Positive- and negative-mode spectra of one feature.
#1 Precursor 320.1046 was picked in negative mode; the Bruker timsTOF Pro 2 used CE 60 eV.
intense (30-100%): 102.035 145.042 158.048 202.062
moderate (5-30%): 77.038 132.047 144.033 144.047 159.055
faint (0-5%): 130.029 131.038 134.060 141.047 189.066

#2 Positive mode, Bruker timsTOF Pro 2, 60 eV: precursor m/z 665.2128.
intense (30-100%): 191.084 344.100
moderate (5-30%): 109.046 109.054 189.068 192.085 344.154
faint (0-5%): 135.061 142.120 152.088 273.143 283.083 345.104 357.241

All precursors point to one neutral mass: 321.1119 from 320.1046 as [M-H]-; 321.1118 from 665.2128 as [2M+Na]+.
- Assigned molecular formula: C18H15N3O3
- Major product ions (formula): from the [M-H]- precursor, 202.062 C10H8N3O2-, 158.048 C9H6N2O-, 145.042 C8H5N2O-, 144.033 C8H4N2O-, 102.035 C7H4N-
- Any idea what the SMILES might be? CNC(=O)c1cccc(C(=O)Nc2cc(-c3ccccc3)on2)c1
